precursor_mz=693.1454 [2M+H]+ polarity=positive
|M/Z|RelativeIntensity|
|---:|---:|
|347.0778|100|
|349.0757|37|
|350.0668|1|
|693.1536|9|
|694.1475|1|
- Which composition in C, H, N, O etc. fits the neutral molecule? C15H14ClF3N2O2
- Instrument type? Bruker timsTOF Pro 2
- Which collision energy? 20 eV
- Collision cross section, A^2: 230.9
